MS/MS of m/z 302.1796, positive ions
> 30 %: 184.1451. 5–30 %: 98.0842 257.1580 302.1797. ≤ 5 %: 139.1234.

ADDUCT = [M+H]+
NEUTRAL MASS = 301.1714
CANDIDATE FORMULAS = C13H21F2N5O (+3.0 ppm), C12H26ClF2N3O (-3.1 ppm), C16H20FN5 (+6.8 ppm); 12 CHNOPSFCl formulas within 10 ppm
FORMULA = C13H21F2N5O
PRECURSOR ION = C13H22F2N5O+
RDBE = 5
SMILES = CCC(C(N)=O)N1CCN(Cc2nccn2C(F)F)CC1
NAME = 2-(4-{[1-(difluoromethyl)-1H-imidazol-2-yl]methyl}piperazin-1-yl)butanamide
INSTRUMENT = Bruker timsTOF Pro 2
COLLISION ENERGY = 20 eV
CCS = 164.8
